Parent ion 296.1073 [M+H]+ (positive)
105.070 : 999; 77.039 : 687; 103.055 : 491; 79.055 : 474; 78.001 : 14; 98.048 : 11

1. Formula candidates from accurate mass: C13H17N3O3S (+3.3 ppm), C10H16ClF2N5O (-3.8 ppm), C6H17F3N5O3P (-7.1 ppm), C10H13N7O4 (-9.8 ppm), C10H18F5NOS (-9.8 ppm); 36 CHNOPSFCl formulas within 10 ppm
2. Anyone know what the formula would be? C13H17N3O3S
3. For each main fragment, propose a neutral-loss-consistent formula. 105.070 C8H9+, 103.055 C8H7+, 79.055 C6H7+, 77.039 C6H5+
4. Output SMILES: Cc1onc(N)c1S(=O)(=O)N(C)C(C)c1ccccc1
5. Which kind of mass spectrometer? Bruker timsTOF Pro 2
6. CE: 60 eV
7. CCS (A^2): 162.1
